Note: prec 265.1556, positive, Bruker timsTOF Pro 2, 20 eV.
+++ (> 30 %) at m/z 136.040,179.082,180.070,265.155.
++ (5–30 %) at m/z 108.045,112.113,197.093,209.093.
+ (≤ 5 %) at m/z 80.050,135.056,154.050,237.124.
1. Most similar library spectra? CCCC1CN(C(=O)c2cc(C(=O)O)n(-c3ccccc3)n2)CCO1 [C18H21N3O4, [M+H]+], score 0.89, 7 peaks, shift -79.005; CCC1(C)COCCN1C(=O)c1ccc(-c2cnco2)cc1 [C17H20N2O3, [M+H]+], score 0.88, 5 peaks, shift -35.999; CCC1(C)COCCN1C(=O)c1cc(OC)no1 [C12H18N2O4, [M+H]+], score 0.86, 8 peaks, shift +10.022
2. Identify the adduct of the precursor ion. [M+H]+
3. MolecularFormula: C14H20N2O3
4. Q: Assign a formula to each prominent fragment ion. 209.093 C10H13N2O3+, 197.093 C9H13N2O3+, 179.082 C9H11N2O2+, 136.040 C7H6NO2+, 112.113 C7H14N+, 108.045 C6H6NO+
5. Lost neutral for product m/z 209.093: C4H8
6. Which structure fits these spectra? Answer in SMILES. CC(C)C1CN(C(=O)c2ncoc2C2CC2)CCO1
